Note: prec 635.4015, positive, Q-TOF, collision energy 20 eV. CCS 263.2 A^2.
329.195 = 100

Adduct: [2M+Na]+
Neutral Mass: 306.2056
Formula: C16H26N4O2
Precursor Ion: C32H52N8NaO4+
Fragments: 329.195 C16H26N4NaO2+
